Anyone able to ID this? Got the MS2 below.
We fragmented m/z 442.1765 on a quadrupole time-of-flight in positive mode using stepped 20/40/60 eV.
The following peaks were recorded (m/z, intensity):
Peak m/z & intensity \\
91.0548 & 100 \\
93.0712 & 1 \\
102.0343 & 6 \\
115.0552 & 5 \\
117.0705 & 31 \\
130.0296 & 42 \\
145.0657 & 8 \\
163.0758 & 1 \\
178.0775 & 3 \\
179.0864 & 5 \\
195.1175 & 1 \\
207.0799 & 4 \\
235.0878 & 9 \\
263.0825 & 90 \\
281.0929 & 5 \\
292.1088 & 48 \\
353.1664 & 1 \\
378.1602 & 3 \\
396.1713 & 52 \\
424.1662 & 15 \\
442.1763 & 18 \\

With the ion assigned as [M+H]+, the free molecule has mass 442.1765 - 1.0073 = 441.1692.
Mass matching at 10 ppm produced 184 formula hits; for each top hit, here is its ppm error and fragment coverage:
C16H27ClF3N7S +0.7 ppm, 93%
C19H23N9O2S -0.7 ppm, 100%
C26H23N3O4 +0.8 ppm, 100%
C13H22F3N9O5 -0.9 ppm, 89%
C23H24FN3O5 -1.8 ppm, 100%
Coverage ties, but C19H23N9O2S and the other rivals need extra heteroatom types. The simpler C26H23N3O4 is right (+0.8 ppm; RDBE 17).
Main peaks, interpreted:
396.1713 C25H22N3O2+, loss of formic acid (or H2O + CO) (CH2O2)
292.1088 C17H14N3O2+, loss of C9H10O2
263.0825 C16H11N2O2+, loss of C10H13NO2
130.0296 C8H4NO+, loss of C18H20N2O3
91.0548 C7H7+, loss of C19H17N3O4; benzyl/tropylium
Hit: 3-[(3-benzyl-4-oxo-3,4-dihydrophthalazin-1-yl)formamido]-2-(4-methylphenyl)propanoic acid, C26H23N3O4, Cc1ccc(C(CNC(=O)c2nn(Cc3ccccc3)c(=O)c3ccccc23)C(=O)O)cc1
